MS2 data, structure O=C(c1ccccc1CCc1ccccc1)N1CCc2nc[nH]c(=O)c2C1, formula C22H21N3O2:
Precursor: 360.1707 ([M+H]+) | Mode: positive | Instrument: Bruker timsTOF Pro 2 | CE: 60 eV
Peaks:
77.038 12 C6H5+
91.055 14 C7H7+
103.055 100 C8H7+
123.055 11 C6H7N2O+
131.049 17 C9H7O+
151.051 15
165.070 8
178.078 8
